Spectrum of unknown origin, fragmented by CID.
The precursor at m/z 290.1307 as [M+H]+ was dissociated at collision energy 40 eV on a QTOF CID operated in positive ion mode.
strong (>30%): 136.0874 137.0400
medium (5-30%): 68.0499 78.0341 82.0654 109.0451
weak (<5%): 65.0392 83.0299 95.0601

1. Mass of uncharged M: 289.1227
2. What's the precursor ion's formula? C15H17FN3O2+
3. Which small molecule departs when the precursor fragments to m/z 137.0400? C7H11N3O
4. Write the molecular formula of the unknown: C15H16FN3O2
5. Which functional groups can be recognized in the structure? ester, benzene ring, aryl fluoride
6. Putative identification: (4-cyclopropyl-5-methyl-4H-1,2,4-triazol-3-yl)methyl 2-fluoro-4-methylbenzoate
7. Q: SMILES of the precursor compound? Cc1ccc(C(=O)OCc2nnc(C)n2C2CC2)c(F)c1
